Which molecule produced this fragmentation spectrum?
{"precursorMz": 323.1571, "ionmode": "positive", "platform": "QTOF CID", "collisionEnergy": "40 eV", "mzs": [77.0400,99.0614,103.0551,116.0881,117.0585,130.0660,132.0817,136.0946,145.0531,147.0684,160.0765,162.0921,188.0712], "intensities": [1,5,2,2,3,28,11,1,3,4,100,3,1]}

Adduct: [M+H]+
Neutral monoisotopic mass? 322.1493
What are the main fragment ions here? 147.0684 C9H9NO+; 130.0660 C6H9FNO+; 99.0614 C6H8F+
Mass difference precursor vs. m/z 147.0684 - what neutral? C8H12F2NO
Chemical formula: C17H20F2N2O2
From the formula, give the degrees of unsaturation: 8
Groups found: amide; methoxy; benzene ring; indole
Identify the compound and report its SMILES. COc1cccc2[nH]cc(CC(=O)NC3CCC(F)(F)CC3)c12
